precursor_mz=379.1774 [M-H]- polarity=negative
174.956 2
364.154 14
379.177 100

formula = C21H24N4O3
precursor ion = C21H23N4O3-
fragments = 364.154 C20H20N4O3-
neutral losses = CH3 (a methyl radical) to 364.154
smiles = COc1ccc2[nH]cc(CC(=O)N3CCN(C(=O)c4cccn4C)CC3)c2c1
instrument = Orbitrap ID-X
collision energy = NCE 20
